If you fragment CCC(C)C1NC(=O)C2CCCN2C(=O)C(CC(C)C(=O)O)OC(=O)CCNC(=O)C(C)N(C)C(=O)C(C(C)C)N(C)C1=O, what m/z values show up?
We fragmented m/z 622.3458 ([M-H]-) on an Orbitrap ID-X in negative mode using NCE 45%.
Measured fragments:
71.0135  0.15
88.0401  0.40
101.0718  0.48
142.0509  0.24
165.1032  0.28
173.0930  1.00
225.1605  0.17
240.1712  0.17
